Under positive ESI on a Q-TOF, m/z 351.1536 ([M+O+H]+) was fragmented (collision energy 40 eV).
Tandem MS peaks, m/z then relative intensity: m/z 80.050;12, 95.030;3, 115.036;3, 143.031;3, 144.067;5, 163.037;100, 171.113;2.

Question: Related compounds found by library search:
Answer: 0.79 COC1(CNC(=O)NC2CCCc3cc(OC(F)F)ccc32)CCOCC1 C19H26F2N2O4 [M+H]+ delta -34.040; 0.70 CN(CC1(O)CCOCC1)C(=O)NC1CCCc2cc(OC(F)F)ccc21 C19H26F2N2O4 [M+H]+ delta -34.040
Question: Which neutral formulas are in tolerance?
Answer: C10H19FN8O4 (+0.2 ppm), C17H25ClF2O2 (+0.9 ppm), C13H26F3O4P (-2.0 ppm), C15H21F3N2O3 (+2.9 ppm), C15H24F2N2O2S (-3.7 ppm); 52 CHNOPSFCl formulas within 10 ppm
Question: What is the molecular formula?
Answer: C15H21F3N2O3
Question: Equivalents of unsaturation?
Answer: 5
Question: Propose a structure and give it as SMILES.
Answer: Cc1occ(C(F)(F)F)c1CN1CC(O)C(CC(=O)N(C)C)C1
